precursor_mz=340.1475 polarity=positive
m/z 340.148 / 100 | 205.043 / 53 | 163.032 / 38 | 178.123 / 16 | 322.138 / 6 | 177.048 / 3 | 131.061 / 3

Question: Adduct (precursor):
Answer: [M+H]+
Question: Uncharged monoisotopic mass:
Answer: 339.1405
Question: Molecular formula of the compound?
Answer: C19H21N3OS
Question: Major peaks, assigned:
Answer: 322.138 C19H20N3S+, 205.043 C10H9N2OS+, 178.123 C11H16NO+, 163.032 C8H7N2S+
Question: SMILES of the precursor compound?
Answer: Cc1cc(C)c(NC(=O)CSCc2nc3ccccc3[nH]2)c(C)c1
Question: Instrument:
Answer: Orbitrap ID-X
Question: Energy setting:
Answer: 20% (normalized)
